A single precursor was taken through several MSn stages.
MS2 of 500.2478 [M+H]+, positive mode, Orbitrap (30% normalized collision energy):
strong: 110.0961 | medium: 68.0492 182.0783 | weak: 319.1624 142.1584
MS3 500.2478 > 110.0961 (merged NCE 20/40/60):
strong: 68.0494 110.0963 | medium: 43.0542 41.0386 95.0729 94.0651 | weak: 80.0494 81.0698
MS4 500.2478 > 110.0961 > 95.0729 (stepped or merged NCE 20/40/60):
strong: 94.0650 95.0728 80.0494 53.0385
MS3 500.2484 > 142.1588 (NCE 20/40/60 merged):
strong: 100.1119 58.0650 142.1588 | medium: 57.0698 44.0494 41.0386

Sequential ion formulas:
C23H33F3N5O4+ -(C16H21F3N4O4)-> C7H12N+ -(CH3)-> C6H9N+
Question: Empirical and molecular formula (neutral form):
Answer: C23H32F3N5O4
Question: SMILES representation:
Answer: O=C(NC(C(=O)N1CC2C(C1C(=O)NC(C#N)CC1CCNC1=O)C2(C)C)C(C)(C)C)C(F)(F)F
Question: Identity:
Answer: Nirmatrelvir
